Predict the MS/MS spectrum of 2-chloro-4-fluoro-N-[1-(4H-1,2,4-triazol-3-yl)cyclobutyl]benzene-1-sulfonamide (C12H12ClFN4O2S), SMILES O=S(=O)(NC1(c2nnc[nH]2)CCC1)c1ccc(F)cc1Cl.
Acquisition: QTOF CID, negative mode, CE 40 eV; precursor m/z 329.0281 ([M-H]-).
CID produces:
Dominant, above 30% of base peak: 207.964 | Intermediate, 5-30%: 265.020 / 171.987 / 144.002 / 77.964 | Minor, below 5%: 201.058 / 174.048 / 124.021 / 120.057 / 108.025
